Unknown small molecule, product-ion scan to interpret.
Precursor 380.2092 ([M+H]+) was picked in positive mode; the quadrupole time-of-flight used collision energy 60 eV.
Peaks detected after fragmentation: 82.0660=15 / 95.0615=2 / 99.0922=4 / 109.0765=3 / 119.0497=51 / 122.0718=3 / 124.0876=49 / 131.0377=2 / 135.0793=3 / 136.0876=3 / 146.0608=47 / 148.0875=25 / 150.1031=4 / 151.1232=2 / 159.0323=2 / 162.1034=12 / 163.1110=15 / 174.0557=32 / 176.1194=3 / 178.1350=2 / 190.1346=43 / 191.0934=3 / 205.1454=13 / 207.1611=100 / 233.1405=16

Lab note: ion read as [M+H]+, so M = 380.2092 - 1.0073 = 379.2019 Da.
Elemental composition C21H25N5O2 (+2.9 ppm, RDBE 12), picked from 42 formulas within 10 ppm.
Fragment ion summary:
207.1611 C11H19N4+, loss of C10H7NO2
190.1346 C11H16N3+, loss of C10H10N2O2
174.0557 C10H8NO2+, loss of C11H18N4
146.0608 C9H8NO+, loss of C12H18N4O
124.0876 C6H10N3+, loss of C15H16N2O2
Portions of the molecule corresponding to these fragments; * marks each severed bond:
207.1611 *N1CCC(c2nnc3n2CCCC3)CC1
190.1346 *CCC(CC*)c1nnc2n1CCCC2
174.0557 *C(=O)c1cc2cc(OC)ccc2[nH]1
146.0608 *c1cc2cc(OC)ccc2[nH]1
The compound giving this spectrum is 5-methoxy-2-(4-{5H,6H,7H,8H-[1,2,4]triazolo[4,3-a]pyridin-3-yl}piperidine-1-carbonyl)-1H-indole, C21H25N5O2, SMILES COc1ccc2[nH]c(C(=O)N3CCC(c4nnc5n4CCCC5)CC3)cc2c1.
